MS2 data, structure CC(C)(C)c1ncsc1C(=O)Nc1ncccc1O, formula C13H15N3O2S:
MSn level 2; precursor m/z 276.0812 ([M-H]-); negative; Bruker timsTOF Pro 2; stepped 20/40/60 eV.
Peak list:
* 135.020=999 = C6H3N2O2-
* 113.043=476
* 276.082=298 = C13H14N3O2S-
* 98.019=104
* 140.054=74 = C7H10NS-
* 97.011=25
CCS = 163.2
